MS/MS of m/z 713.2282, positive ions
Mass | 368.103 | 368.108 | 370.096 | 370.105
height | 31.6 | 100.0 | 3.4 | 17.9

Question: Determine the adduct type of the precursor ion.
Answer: [2M+Na]+
Question: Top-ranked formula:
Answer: C14H23N3O3S2
Question: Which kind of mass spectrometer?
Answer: Bruker timsTOF Pro 2
Question: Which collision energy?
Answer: 20 eV
Question: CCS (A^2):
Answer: 255.6
